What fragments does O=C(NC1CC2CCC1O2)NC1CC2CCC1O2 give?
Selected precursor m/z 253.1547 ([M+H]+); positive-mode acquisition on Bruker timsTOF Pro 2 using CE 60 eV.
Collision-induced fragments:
114.092;0.10 "C6H12NO+"
97.066;0.19 "C6H9O+"
96.080;0.15 "C6H10N+"
81.058;0.14 "C5H7N+"
80.049;0.09 "C5H6N+"
79.054;0.98 "C6H7+"
77.039;1.00 "C6H5+"
72.045;0.05 "C3H6NO+"
70.064;0.05 "C4H8N+"
68.050;0.15 "C4H6N+"
67.054;0.06 "C5H7+"
65.039;0.03 "C5H5+"
